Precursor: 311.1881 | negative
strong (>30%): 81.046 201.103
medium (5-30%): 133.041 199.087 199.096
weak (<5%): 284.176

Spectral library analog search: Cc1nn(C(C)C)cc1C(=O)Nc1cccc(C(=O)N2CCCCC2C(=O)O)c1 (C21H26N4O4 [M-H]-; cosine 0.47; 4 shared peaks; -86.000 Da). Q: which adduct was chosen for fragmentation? [M-H]-. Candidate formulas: C18H24N4O (+1.2 ppm), C17H29ClN2O (-4.7 ppm), C11H21FN10 (+6.1 ppm), C12H26F2N4O3 (-6.2 ppm), C18H29FOS (+9.8 ppm); 21 CHNOPSFCl formulas within 10 ppm. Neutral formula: C18H24N4O. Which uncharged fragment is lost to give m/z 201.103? C6H10N2. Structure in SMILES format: CCn1nc(C)cc1C(=O)Nc1cccc(NC2CCCC2)c1. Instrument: Bruker timsTOF Pro 2. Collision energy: 40 eV. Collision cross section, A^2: 188.4.
